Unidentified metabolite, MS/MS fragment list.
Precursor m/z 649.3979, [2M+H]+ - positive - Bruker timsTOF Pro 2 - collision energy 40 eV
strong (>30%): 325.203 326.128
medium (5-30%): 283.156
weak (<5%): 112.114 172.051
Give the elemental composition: C19H24N4O
Structure, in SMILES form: C=CCC1N(C(=O)c2cccc(-n3cncn3)c2)CCCC1(C)C
